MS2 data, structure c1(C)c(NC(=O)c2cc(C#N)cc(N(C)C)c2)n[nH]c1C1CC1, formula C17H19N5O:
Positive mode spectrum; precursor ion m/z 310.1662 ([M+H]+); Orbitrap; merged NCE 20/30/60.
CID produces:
42.0337 72 C2H4N+
91.0540 78
95.0489 64
104.0492 61 C7H6N+
116.0492 33 C8H6N+
117.0570 39 C8H7N+
118.0649 89 C8H8N+
119.0602 36 C7H7N2+
128.0493 30 C9H6N+
130.0524 90 C8H6N2+
145.0758 156 C9H9N2+
163.0865 84 C9H11N2O+
173.0711 88 C10H9N2O+
276.1249 51 C16H14N5+
292.1559 999 C17H18N5+
310.1668 783 C17H20N5O+
